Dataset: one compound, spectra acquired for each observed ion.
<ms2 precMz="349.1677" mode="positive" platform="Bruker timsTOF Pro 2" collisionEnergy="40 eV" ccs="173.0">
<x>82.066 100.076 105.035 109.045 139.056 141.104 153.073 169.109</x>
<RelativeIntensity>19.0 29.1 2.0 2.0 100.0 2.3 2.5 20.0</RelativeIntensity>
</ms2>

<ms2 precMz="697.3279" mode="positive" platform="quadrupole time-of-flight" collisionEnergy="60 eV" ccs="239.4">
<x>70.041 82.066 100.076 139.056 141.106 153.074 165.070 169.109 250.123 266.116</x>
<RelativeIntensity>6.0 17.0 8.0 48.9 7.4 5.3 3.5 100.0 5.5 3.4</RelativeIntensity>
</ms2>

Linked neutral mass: 348.1604 from 349.1677 as [M+H]+, 348.1603 from 697.3279 as [2M+H]+
Q: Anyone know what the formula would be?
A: C17H21FN4O3
Q: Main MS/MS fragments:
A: from the [M+H]+ precursor, 139.056 C8H8FO+; 100.076 C5H10NO+; 82.066 C5H8N+
Q: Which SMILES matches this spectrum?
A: COc1ccc(CCC(=O)N2CCC(O)(Cn3ccnn3)C2)cc1F
